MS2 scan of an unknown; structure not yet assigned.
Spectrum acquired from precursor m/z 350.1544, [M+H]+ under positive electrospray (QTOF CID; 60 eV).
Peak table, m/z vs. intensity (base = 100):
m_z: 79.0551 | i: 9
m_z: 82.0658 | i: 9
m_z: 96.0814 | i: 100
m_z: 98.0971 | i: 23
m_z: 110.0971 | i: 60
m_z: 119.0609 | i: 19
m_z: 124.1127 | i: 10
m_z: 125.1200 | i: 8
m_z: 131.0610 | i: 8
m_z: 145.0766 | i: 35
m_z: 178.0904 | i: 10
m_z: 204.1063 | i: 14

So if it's [M+H]+, the molecule itself is 350.1544 - 1.0073 = 349.1471 Da.
formula_candidates=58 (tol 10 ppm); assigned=C17H23N3O3S; error=+3.2 ppm; rdbe=8
Can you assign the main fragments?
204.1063 C9H18NO2S+, loss of C8H6N2O
178.0904 C7H16NO2S+, loss of C10H8N2O
145.0766 C9H9N2+, loss of C8H15NO3S
124.1127 C8H14N+, loss of C9H10N2O3S
119.0609 C7H7N2+, loss of C10H17NO3S
110.0971 C7H12N+, loss of C10H12N2O3S
98.0971 C6H12N+, loss of C11H12N2O3S
96.0814 C6H10N+, loss of C11H14N2O3S
79.0551 C6H7+, loss of C11H17N3O3S
The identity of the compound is CC(C(=O)N1CCC(CS(C)(=O)=O)CC1)n1cnc2ccccc21, formula C17H23N3O3S.
